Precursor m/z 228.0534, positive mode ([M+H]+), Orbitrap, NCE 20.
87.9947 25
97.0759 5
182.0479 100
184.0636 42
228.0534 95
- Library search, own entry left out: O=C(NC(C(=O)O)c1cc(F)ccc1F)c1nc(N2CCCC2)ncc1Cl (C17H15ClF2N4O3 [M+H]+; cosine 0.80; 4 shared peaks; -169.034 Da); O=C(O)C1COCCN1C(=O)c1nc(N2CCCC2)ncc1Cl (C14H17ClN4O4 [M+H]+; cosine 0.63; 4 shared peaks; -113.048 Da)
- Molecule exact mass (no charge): 227.0462
- Possible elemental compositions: C9H10ClN3O2 (-0.1 ppm), C8H10N3O3P (+0.6 ppm), C6H13NO6S (-1.0 ppm), C5H8F3N5S (+3.8 ppm), C5H11FN3O4P (-4.4 ppm); 7 CHNOPSFCl formulas within 5 ppm
- Determine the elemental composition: C9H10ClN3O2
- Major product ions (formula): 184.0636 C8H11ClN3+; 182.0479 C8H9ClN3+
- Resolved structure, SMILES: c1(C(=O)O)nc(N2CCCC2)ncc1Cl
